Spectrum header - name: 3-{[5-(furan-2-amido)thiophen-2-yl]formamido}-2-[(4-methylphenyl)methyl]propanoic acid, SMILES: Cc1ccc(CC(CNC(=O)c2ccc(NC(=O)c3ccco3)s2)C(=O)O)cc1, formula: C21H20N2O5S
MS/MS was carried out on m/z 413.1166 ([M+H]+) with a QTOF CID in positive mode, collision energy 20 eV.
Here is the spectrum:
MAJOR (30-100%): 220.007 [C10H6NO3S+]
MODERATE (5-30%): 176.107 [C11H14NO+]	222.004	395.106 [C21H19N2O4S+]	413.120 [C21H21N2O5S+]
MINOR (0-5%): 238.017 [C10H8NO4S+]
